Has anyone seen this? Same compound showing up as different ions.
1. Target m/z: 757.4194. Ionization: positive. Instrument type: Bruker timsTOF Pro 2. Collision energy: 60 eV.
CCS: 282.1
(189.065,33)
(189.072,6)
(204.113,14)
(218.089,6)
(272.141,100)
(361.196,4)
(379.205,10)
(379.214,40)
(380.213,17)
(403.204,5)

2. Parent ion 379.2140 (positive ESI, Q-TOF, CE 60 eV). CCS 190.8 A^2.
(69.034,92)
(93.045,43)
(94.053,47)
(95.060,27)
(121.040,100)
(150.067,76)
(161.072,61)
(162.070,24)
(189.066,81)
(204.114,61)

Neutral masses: 378.2061 from 757.4194 as [2M+H]+; 378.2067 from 379.2140 as [M+H]+.
1. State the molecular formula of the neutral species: C22H26N4O2
2. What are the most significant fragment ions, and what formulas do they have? from the [2M+H]+ precursor, 379.214 C22H27N4O2+; 204.113 C11H14N3O+; 189.065 C10H9N2O2+
3. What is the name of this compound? N-(4-{4-[(3-methylphenyl)amino]piperidine-1-carbonyl}pyridin-2-yl)cyclopropanecarboxamide
4. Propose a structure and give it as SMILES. Cc1cccc(NC2CCN(C(=O)c3ccnc(NC(=O)C4CC4)c3)CC2)c1
